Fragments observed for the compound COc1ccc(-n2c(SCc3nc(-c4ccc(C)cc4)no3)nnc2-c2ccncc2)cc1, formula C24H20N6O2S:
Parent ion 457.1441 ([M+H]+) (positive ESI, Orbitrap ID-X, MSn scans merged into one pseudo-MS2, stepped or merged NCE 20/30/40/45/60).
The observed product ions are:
strong (>30%): 105.0447 132.0556
medium (5-30%): 51.0230 78.0338 151.0212 297.0808 325.0755 457.1439
